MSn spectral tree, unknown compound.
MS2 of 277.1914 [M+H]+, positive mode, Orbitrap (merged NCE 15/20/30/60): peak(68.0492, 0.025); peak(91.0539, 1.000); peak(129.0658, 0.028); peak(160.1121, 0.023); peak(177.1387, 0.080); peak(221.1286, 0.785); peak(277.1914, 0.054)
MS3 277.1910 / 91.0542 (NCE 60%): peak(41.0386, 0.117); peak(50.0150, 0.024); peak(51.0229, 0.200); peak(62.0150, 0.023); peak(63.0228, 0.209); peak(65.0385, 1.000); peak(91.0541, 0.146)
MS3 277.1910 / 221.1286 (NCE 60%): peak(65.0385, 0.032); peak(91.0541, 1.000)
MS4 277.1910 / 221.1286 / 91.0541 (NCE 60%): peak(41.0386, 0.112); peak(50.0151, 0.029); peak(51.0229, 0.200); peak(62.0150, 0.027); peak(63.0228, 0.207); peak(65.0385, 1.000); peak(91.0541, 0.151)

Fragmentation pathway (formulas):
C16H25N2O2+, minus C9H18N2O2 gives C7H7+
C16H25N2O2+, minus C4H8 gives C12H17N2O2+, minus C5H10N2O2 gives C7H7+
Q: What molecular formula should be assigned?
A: C16H24N2O2
Q: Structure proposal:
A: CC(C)(C)OC(=O)NC1CCN(Cc2ccccc2)C1
